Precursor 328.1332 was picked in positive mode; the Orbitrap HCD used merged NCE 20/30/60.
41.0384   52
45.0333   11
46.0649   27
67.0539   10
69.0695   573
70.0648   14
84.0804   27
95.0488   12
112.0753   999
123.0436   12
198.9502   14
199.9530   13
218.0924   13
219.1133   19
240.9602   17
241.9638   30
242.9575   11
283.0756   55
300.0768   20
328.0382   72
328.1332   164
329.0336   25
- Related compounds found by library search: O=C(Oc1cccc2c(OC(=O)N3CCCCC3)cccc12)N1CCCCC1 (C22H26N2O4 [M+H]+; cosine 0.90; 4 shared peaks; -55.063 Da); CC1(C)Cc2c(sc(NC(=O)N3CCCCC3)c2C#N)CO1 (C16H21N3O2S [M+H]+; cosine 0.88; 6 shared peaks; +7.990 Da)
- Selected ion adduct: [M+H]+
- Formula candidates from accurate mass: C14H27ClFNS2 (+0.5 ppm), C11H22FN3O5S (-1.5 ppm), C14H21N3O4S (+2.0 ppm); 27 CHNOPSFCl formulas within 5 ppm
- What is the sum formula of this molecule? C14H21N3O4S
- Deduce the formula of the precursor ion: C14H22N3O4S+
- Compound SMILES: CN(C)S(=O)(=O)Nc1cccc(OC(=O)N2CCCCC2)c1
- Exam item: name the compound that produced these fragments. 3-((Dimethylsulfamoyl)amino)phenyl piperidine-1-carboxylate
